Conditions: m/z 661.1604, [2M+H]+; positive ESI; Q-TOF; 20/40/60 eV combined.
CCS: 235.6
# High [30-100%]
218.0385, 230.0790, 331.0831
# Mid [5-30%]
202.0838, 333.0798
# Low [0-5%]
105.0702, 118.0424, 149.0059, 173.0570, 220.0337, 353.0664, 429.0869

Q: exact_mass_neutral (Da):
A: 330.0762
Q: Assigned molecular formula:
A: C13H13F3N4OS
Q: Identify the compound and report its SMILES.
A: CN(CC(F)(F)F)C(=O)c1ccc(CSc2nnc[nH]2)cc1
